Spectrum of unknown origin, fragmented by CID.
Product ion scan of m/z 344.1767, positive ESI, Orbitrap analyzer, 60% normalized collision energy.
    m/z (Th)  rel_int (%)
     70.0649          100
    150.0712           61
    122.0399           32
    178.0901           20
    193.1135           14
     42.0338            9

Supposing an [M+H]+ ion, M works out to 344.1767 - 1.0073 = 343.1694 Da.
Against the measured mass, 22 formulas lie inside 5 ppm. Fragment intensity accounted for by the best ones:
C19H22FN3O2 -0.5 ppm, 100%
C14H23ClFN7 +2.0 ppm, 100%
C12H22FN9S -2.5 ppm, 100%
C16H23F2N3O3 -3.9 ppm, 100%
Fragment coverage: C19H22FN3O2 equals C14H23ClFN7. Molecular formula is C19H22FN3O2 (-0.5 ppm, RDBE 10).
Explained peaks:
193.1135 C11H14FN2+, loss of C8H9NO2
178.0901 C10H11FN2+, loss of C9H12NO2
150.0712 C9H9FN+, loss of C10H14N2O2
122.0399 C7H5FN+, loss of C12H18N2O2
70.0649 C4H8N+, loss of C15H15FN2O2
42.0338 C2H4N+, loss of C17H19FN2O2
The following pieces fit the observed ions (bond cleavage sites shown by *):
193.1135 *CN1CCN(c2ccc(F)cc2)CC1
178.0901 *N1CCN(c2ccc(F)cc2)CC1
Here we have 2-[4-(4-fluorophenyl)-1-piperazinyl]-N-(2-hydroxy-5-methylphenyl)acetamide, C19H22FN3O2, whose SMILES is Cc1ccc(O)c(NC(=O)CN2CCN(c3ccc(F)cc3)CC2)c1.
